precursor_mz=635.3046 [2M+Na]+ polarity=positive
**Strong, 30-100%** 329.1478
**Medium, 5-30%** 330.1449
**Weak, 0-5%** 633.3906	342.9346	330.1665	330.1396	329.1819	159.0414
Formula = C16H22N2O4
Smiles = CNC(=O)c1ccc(NC(=O)C(C)OCC2CCCO2)cc1
Instrument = Bruker timsTOF Pro 2
Collision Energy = 60 eV
Ccs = 249.1
